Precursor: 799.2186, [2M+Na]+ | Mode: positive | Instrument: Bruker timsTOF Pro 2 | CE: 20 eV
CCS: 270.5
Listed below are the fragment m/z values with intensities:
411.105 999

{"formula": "C19H15F3N4O2", "rdbe": "13"}
